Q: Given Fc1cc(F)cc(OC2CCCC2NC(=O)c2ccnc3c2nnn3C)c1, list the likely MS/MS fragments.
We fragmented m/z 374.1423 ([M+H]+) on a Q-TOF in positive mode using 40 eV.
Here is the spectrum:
[78.0349,8]
[160.0623,9]
[161.0464,100]
[178.0730,8]
[179.0573,7]
[226.1091,62]
